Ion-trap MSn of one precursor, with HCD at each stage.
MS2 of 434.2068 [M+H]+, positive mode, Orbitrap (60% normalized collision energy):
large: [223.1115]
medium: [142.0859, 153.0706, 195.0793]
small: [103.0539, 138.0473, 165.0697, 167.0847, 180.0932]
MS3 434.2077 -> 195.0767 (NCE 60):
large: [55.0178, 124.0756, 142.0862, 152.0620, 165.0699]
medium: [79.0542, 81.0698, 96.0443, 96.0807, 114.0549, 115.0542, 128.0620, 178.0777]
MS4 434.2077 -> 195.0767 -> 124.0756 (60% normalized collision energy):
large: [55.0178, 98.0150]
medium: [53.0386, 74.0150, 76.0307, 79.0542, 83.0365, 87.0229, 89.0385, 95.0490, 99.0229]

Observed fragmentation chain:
C25H28N3O4+ -(C16H17NO)-> C9H11N2O3+ -(C2HNO2)-> C7H10NO+
formula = C25H27N3O4
smiles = CC1Cc2cc(-c3ccc(CNC(=O)C4CCC5(CC4)NC(=O)NC5=O)cc3)ccc2O1
